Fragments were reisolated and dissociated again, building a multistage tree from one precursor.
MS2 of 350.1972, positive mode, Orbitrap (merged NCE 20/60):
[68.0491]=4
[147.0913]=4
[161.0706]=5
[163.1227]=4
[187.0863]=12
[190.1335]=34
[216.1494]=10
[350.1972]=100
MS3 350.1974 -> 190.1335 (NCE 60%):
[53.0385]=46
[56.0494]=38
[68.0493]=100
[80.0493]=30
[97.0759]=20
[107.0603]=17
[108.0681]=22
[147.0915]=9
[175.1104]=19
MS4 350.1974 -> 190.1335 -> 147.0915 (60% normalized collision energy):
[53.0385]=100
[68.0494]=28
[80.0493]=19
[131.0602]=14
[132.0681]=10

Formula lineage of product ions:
C20H24N5O+ -(C9H8N2O)-> C11H16N3+ -(C2H5N)-> C9H11N2+
{"adduct": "[M+H]+", "formula": "C20H23N5O", "smiles": "C1CN(c2nc3ccccc3o2)CCN1c1cc(CC)nc(C2CC2)n1"}
